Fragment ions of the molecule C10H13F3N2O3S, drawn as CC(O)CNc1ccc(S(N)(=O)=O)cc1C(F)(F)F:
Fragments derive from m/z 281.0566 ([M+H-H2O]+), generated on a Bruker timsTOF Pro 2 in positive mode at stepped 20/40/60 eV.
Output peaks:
strong (>30%): 261.051 [C10H11F2N2O2S+] 281.058 [C10H12F3N2O2S+]
medium (5-30%): 95.030 115.036 125.022 126.028 149.051 181.066 181.071 206.012 [C7H5F3N2S+] 233.019 [C8H7F2N2O2S+]
weak (<5%): 169.057
